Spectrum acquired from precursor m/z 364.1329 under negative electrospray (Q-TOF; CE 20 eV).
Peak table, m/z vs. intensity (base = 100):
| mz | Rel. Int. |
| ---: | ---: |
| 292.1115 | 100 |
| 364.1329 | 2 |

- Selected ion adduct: [M-H]-
- Which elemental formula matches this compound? C17H23N3O4S
- Connectivity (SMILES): CCn1cc(S(=O)(=O)N(CCC(=O)O)c2cc(C)cc(C)c2)nc1C
- Name: 3-[N-(3,5-dimethylphenyl)-1-ethyl-2-methyl-1H-imidazole-4-sulfonamido]propanoic acid
